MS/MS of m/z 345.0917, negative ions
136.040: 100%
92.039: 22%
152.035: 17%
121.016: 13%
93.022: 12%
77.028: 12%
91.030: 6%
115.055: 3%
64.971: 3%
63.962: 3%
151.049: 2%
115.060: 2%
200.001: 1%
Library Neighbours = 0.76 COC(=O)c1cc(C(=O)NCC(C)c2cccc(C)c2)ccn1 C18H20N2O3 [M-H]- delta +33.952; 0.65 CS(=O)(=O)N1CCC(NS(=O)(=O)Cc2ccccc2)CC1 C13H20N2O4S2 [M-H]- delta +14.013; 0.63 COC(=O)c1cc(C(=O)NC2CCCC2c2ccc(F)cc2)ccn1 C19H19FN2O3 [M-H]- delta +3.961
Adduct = [M-H]-
Candidate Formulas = C17H18N2O4S (+0.7 ppm), C20H15ClN4 (+1.3 ppm), C9H22N4O6S2 (+2.6 ppm), C14H16F2N2O6 (+3.9 ppm), C23H13F3 (+5.9 ppm); 92 CHNOPSFCl formulas within 10 ppm
Formula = C17H18N2O4S
Precursor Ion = C17H17N2O4S-
Smiles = COC(=O)c1ccc(S(=O)(=O)NCC2(c3ccccc3)CC2)cn1
Instrument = Bruker timsTOF Pro 2
Collision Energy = 60 eV
Ccs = 186.4
